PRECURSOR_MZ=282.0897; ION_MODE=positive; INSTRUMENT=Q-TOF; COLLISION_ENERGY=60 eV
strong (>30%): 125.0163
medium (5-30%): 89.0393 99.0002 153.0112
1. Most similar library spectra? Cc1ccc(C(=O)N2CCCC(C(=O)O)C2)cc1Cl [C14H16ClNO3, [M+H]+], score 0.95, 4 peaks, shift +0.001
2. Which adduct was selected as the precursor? [M+H]+
3. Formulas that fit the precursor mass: C14H16ClNO3 (+2.0 ppm), C10H17F2N3S2 (-2.7 ppm), C12H12F5NO (-5.3 ppm), C9H16ClF4NO2 (+6.6 ppm); 33 CHNOPSFCl formulas within 10 ppm
4. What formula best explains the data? C14H16ClNO3
5. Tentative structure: O=C(c1ccc(Cl)cc1C)N1CCCC1CC(=O)O
